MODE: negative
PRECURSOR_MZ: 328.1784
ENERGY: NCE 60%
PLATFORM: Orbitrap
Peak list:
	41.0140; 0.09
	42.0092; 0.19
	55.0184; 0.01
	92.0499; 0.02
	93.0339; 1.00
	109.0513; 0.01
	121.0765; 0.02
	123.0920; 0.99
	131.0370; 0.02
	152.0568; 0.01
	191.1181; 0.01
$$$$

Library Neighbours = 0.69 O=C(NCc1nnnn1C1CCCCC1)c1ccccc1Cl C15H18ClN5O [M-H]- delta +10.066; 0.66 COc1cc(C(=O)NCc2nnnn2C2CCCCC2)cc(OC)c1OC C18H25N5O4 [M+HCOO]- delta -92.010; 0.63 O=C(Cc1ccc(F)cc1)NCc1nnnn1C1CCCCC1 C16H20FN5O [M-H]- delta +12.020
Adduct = [M-H]-
Candidate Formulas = C17H23N5O2 (+1.5 ppm), C13H28FNO7 (+2.1 ppm), C12H24ClN9 (+4.1 ppm); 12 CHNOPSFCl formulas within 5 ppm
Formula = C17H23N5O2
Smiles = CC(Oc1ccccc1)C(=O)NCc1nnnn1C1CCCCC1
